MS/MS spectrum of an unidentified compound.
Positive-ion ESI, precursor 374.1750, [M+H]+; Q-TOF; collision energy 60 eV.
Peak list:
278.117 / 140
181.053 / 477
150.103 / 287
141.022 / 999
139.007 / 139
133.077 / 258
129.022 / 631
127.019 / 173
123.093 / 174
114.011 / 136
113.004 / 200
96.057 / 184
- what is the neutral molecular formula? C19H24ClN5O
- Structural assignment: C1(C(=O)Nc2c[nH]nc2C2CCCN(c3ccncc3Cl)C2)CCCC1
